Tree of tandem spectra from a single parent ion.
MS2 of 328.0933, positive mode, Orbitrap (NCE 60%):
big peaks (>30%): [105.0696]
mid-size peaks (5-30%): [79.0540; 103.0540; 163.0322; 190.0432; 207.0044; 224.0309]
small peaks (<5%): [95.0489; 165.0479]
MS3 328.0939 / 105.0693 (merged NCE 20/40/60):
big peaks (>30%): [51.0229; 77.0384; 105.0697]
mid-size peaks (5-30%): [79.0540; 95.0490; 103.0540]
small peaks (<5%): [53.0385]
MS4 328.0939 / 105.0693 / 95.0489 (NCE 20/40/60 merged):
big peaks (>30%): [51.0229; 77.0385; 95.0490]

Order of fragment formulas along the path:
C17H18N3S2+, minus C9H9N3S2 gives C8H9+
Q: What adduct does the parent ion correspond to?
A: [M+H]+
Q: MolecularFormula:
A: C17H17N3S2
Q: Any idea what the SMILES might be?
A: Nc1nc(SCCc2ccccc2)nc2sc3c(c12)CCC3
